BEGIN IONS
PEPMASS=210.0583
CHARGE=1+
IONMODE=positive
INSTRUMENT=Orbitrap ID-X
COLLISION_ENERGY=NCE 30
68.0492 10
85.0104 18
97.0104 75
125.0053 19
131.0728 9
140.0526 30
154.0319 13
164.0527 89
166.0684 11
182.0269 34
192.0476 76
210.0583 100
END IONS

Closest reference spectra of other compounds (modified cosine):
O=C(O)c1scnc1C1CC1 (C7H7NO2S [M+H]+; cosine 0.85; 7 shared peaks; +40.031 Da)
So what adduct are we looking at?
[M+H]+
Which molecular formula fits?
C10H11NO2S
For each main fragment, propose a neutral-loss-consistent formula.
192.0476 C10H10NOS+; 182.0269 C8H8NO2S+; 164.0527 C9H10NS+
SMILES:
O=C(O)c1sc(C2CC2)nc1C1CC1
